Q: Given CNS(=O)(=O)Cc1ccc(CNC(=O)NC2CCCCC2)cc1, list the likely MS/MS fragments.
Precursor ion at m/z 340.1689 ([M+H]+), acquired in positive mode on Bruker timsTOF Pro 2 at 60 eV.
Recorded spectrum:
strong (>30%): 77.0391 91.0549 93.0705 103.0551 104.0629 191.0435
medium (5-30%): 78.0470 79.0556 95.0617 110.0215 118.0660 119.0502 119.0733 120.0821 145.0584 146.0609 171.0377
CCS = 176.7
